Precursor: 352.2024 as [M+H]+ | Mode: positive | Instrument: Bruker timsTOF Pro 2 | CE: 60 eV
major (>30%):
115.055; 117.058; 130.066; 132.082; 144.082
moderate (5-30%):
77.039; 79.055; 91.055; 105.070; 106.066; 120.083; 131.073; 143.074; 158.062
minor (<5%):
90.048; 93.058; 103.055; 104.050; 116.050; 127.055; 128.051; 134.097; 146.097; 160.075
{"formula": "C21H25N3O2", "fragments": "144.082 C10H10N+; 132.082 C9H10N+; 117.058 C8H7N+", "smiles": "O=C1C(Nc2ccccc2CN2CCOCC2)CCN1c1ccccc1"}
